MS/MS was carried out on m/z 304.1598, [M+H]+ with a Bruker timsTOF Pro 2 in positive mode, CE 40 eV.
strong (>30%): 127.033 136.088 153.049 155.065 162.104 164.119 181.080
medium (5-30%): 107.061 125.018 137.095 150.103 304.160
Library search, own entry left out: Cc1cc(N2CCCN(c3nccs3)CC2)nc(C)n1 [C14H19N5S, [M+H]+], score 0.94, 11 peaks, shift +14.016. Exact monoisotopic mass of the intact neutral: 303.1518. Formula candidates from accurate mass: C16H27Cl2N (+1.5 ppm), C15H21N5S (+2.5 ppm), C15H18FN5O (+9.8 ppm); 20 CHNOPSFCl formulas within 10 ppm. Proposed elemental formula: C15H21N5S. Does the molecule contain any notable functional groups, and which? thiazole, pyrimidine. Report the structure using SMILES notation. Cc1cc(N2CCCN(c3nc(C)cs3)CC2)nc(C)n1. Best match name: 1-(2,6-dimethylpyrimidin-4-yl)-4-(4-methyl-1,3-thiazol-2-yl)-1,4-diazepane.
